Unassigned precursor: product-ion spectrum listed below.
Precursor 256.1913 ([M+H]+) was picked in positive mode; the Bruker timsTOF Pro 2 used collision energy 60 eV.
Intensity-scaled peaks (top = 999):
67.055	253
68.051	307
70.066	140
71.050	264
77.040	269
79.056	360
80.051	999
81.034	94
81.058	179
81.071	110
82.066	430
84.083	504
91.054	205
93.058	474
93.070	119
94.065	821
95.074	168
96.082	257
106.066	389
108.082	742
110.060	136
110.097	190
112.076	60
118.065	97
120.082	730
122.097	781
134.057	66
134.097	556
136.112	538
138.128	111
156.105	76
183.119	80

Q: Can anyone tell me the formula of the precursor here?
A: C14H26NO3+
Q: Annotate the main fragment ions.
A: 122.097 C8H12N+, 120.082 C8H10N+, 108.082 C7H10N+, 94.065 C6H8N+, 80.051 C5H6N+
Q: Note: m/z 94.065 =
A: C6H8N+
Q: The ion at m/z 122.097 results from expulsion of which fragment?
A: C6H14O3
Q: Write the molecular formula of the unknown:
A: C14H25NO3
Q: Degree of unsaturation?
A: 3
Q: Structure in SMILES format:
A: C1CCC(C(=O)OCC)CN1C1CC(OCC)C1
Q: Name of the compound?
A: ethyl 1-(3-ethoxycyclobutyl)piperidine-3-carboxylate
